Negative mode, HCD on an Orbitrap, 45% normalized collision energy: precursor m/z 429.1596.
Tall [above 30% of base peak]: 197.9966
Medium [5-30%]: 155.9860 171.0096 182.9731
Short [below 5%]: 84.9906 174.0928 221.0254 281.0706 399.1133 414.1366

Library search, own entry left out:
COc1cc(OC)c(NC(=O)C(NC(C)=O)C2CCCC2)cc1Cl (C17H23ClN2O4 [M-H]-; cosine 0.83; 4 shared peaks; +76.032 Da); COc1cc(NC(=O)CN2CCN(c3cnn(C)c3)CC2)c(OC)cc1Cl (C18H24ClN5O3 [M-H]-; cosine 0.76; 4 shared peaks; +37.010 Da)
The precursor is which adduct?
[M-H]-
Based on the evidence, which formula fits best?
C23H27ClN2O4
Proposed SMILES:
COc1cc(OC)c(NC(=O)C2CCCN(C(=O)c3cc(C)cc(C)c3)C2)cc1Cl
